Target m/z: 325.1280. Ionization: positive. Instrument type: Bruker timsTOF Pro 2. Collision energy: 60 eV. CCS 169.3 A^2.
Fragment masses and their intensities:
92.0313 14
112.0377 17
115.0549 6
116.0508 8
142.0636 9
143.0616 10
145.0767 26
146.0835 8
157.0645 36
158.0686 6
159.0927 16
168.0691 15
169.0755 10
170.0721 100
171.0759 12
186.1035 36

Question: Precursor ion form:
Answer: [M+H]+
Question: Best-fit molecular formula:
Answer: C15H15F3N4O
Question: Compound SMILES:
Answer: Cc1cccc2ncnc(NC3CCN(CC(F)(F)F)C3=O)c12
Question: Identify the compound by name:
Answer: 3-[(5-methylquinazolin-4-yl)amino]-1-(2,2,2-trifluoroethyl)pyrrolidin-2-one
